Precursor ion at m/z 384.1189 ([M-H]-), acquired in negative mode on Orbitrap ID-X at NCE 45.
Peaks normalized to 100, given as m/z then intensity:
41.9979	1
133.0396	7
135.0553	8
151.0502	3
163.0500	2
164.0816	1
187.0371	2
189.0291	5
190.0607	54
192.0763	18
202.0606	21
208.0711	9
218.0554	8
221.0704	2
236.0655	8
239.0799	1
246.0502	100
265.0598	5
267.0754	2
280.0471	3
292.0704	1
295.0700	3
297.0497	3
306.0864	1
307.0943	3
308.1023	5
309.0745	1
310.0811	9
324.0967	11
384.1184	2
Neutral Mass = 385.1274
Precursor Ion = C19H18N3O6-
Formula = C19H19N3O6
Rdbe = 12
Groups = lactone; methoxy; benzene ring; pyrimidine
Smiles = COc1cccc(C2C3=C(COC3=O)Nc3c2c(=O)n(C)c(=O)n3C)c1OC
